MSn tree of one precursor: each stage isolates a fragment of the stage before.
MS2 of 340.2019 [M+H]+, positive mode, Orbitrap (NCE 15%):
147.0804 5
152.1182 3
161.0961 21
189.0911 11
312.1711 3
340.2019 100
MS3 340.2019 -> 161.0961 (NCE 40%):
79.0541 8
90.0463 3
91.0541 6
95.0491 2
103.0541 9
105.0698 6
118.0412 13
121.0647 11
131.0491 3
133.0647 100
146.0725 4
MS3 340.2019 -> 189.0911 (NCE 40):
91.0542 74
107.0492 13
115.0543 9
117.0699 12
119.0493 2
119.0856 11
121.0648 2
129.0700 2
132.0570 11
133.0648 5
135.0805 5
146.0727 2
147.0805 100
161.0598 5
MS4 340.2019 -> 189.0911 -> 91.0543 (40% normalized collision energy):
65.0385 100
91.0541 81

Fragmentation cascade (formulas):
C20H26N3O2+ -(C9H13N3O)-> C11H13O+
C20H26N3O2+ -(C8H13N3)-> C12H13O2+ -(C5H6O2)-> C7H7+
1. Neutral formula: C20H25N3O2
2. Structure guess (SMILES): N1(C(=O)C2(c3ccc(OC)cc3)CCC2)CCC(c2cnn(C)c2)C1
